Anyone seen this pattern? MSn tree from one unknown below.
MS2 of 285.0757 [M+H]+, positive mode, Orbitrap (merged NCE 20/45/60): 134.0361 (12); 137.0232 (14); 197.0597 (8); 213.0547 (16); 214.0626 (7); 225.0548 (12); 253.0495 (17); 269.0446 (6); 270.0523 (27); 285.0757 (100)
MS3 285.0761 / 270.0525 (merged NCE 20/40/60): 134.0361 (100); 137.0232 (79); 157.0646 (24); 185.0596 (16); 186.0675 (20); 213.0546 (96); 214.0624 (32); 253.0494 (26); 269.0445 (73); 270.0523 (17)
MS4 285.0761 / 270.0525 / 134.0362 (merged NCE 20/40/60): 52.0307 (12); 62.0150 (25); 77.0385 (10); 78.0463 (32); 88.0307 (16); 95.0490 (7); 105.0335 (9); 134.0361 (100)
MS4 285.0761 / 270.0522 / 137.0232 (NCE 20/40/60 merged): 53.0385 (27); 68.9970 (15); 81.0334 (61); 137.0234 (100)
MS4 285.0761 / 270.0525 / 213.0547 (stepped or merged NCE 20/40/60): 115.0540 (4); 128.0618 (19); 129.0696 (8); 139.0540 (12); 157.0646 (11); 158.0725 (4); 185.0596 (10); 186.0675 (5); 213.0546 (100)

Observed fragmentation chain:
C16H13O5+, minus CH3 gives C15H10O5+, minus C7H4O3 gives C8H6O2+
formula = C16H12O5
class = Phenylpropanoids and polyketides / Isoflavonoids
name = 3'-Methoxydaidzein
smiles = COc1cc(-c2coc3cc(O)ccc3c2=O)ccc1O
main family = Fabaceae
